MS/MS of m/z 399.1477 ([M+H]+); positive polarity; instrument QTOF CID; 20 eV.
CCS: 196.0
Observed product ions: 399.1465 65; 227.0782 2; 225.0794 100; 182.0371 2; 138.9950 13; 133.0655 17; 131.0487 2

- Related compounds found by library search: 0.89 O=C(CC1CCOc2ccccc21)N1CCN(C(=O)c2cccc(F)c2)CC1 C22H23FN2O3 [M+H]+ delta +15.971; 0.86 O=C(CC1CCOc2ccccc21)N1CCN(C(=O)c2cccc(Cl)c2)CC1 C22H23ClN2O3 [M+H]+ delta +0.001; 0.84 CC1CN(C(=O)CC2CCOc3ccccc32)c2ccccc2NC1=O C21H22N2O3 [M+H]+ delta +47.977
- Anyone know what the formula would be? C22H23ClN2O3
- Identify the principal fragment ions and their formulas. 225.0794 C11H14ClN2O+, 138.9950 C7H4ClO+, 133.0655 C9H9O+
- Proposed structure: O=C(c1ccc(Cl)cc1)N1CCN(C(=O)CC2CCOc3ccccc32)CC1
- Compound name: 1-[4-(4-chlorobenzoyl)piperazin-1-yl]-2-(3,4-dihydro-2H-1-benzopyran-4-yl)ethan-1-one
